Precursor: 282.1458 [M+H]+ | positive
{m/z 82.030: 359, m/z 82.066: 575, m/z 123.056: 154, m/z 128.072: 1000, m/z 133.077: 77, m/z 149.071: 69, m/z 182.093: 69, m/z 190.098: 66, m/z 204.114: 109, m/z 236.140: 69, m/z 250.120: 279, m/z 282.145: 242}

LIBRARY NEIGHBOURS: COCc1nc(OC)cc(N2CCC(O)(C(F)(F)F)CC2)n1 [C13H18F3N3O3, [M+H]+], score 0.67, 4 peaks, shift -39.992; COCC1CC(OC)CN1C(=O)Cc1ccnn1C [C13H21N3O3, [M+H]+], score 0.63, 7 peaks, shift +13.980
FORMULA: C13H19N3O4
SMILES: COCc1nc(OC)cc(N2CCC(C(=O)O)CC2)n1
NAME: 1-[6-methoxy-2-(methoxymethyl)pyrimidin-4-yl]piperidine-4-carboxylic acid
INSTRUMENT: Bruker timsTOF Pro 2
COLLISION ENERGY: 40 eV
CCS: 167.0
